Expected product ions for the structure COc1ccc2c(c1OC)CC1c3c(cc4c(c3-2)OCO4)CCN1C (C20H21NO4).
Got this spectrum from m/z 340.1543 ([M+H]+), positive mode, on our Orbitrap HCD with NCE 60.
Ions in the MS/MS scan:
# Abundant, over 30%
294.0889 [C18H14O4+]; 293.0812 [C18H13O4+]; 279.0654 [C17H11O4+]; 278.0941 [C18H14O3+]; 265.0861 [C17H13O3+]; 251.0704 [C16H11O3+]; 248.0833 [C17H12O2+]; 236.0833 [C16H12O2+]; 235.0755 [C16H11O2+]
# Less abundant, 5 to 30%
277.0863 [C18H13O3+]; 264.0782 [C17H12O3+]; 263.0704 [C17H11O3+]; 251.1066 [C17H15O2+]; 220.0884 [C16H12O+]; 219.0806 [C16H11O+]; 207.0805 [C15H11O+]
